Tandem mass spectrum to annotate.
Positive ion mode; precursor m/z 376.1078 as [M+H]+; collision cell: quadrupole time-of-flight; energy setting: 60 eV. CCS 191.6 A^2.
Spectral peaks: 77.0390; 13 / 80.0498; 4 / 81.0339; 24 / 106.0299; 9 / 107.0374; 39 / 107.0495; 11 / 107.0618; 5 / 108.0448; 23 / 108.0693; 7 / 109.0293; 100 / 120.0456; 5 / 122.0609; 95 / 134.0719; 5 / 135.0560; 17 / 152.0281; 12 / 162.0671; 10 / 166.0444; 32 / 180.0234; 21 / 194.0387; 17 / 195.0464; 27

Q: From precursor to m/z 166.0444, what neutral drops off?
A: C9H10N2O4
Q: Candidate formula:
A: C16H17N5O4S
Q: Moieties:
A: amide, urea, thioether, furan
Q: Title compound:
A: 1-[(furan-2-yl)methyl]-3-(2-{[4-methyl-5-(2-methylfuran-3-yl)-4H-1,2,4-triazol-3-yl]sulfanyl}acetyl)urea
Q: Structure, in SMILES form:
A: Cc1occc1-c1nnc(SCC(=O)NC(=O)NCc2ccco2)n1C
